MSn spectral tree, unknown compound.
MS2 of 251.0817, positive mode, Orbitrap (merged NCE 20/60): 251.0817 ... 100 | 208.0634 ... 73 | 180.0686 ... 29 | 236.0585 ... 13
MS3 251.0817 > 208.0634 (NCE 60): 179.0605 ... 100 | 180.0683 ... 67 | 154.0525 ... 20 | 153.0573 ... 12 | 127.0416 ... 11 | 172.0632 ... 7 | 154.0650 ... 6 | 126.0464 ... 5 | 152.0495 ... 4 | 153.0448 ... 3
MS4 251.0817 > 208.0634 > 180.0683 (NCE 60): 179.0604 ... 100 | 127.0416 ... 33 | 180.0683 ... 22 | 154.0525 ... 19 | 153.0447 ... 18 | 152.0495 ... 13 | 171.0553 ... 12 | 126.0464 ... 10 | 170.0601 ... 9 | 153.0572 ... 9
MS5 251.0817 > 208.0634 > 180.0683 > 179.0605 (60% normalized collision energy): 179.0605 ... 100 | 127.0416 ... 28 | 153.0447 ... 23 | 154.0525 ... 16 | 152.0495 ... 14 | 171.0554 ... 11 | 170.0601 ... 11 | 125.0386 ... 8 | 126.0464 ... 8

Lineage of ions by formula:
C15H11N2O2+ -(C2H3O)-> C13H8N2O+ -(CO)-> C12H8N2+ -(H)-> C12H7N2+
adduct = [M+H]+
formula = C15H10N2O2
np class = Alkaloids; Tryptophan alkaloids; Carboline alkaloids
smiles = c12cc(OC)ccc1c1ccnc3ccc(=O)n2c31
name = 9-Methoxycanthin-6-one
main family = Simaroubaceae
